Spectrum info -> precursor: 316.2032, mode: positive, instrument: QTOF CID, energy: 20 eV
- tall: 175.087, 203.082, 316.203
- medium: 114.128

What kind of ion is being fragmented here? [M+H]+. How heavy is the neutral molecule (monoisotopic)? 315.1947. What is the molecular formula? C18H25N3O2. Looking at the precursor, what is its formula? C18H26N3O2+. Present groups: amide; benzene ring; pyrrolidine; imidazole. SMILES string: CCn1c(=O)n(CC(=O)N2CCCC2C(C)C)c2ccccc21. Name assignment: 1-ethyl-3-{2-oxo-2-[2-(propan-2-yl)pyrrolidin-1-yl]ethyl}-2,3-dihydro-1H-1,3-benzodiazol-2-one.
